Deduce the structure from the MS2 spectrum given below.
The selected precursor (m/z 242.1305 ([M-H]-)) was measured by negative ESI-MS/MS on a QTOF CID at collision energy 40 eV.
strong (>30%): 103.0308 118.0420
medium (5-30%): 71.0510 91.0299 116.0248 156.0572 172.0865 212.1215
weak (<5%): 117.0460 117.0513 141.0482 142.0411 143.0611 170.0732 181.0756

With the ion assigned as [M-H]-, the free molecule has mass 242.1305 + 1.0073 = 243.1378.
The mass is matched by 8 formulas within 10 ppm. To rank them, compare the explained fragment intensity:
C14H17N3O +2.5 ppm, 95%
C7H14FN9 +8.9 ppm, 81%
C12H22NO2P -4.3 ppm, 45%
Under C14H17N3O, m/z 71.0510 reads as C4H7O-; under C7H14FN9 it has no valid formula.
Most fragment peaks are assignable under C14H17N3O, so it is kept (+2.5 ppm, RDBE 8).
Can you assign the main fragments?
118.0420 C6H4N3-, loss of C8H12O
116.0248 C6H2N3-, loss of C8H14O
103.0308 C6H3N2-, loss of C8H13NO
91.0299 C5H3N2-, loss of C9H13NO
71.0510 C4H7O-, loss of C10H9N3
Here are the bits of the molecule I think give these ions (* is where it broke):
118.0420 *Nc1ccc(C#N)nc1
116.0248 *Nc1ccc(C#N)nc1
103.0308 *c1ccc(C#N)nc1
91.0299 *Nc1ccc(*)nc1
Structure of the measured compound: 5-({7,7-dimethyl-2-oxabicyclo[3.2.0]heptan-6-yl}amino)pyridine-2-carbonitrile, C14H17N3O, CC1(C)C(Nc2ccc(C#N)nc2)C2CCOC21.
